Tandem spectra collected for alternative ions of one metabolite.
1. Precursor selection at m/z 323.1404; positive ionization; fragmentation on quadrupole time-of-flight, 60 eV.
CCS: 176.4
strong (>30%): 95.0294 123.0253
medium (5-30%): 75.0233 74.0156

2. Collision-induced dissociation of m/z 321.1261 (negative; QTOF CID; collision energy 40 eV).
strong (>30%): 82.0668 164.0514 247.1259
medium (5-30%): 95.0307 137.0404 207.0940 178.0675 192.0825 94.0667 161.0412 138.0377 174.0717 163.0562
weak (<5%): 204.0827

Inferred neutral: 322.1331 from 323.1404 as [M+H]+, 322.1334 from 321.1261 as [M-H]-
Which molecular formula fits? C16H19FN2O4. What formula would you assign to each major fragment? from the [M-H]- precursor, 247.1259 C14H16FN2O-, 164.0514 C9H7FNO-, 137.0404 C8H6FO-, 95.0307 C6H4F-, 82.0668 C5H8N-. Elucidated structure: O=C(c1ccc(F)cc1)N1CCN(C2(C(=O)O)CCOC2)CC1.
